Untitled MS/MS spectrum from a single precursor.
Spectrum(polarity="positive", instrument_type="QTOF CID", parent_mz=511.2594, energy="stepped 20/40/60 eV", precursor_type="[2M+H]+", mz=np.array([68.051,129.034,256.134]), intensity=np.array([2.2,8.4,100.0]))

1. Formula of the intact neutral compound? C16H17NO2
2. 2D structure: c1(C#C)ccc(C(=O)N2C3CCC2CC(O)C3)cc1
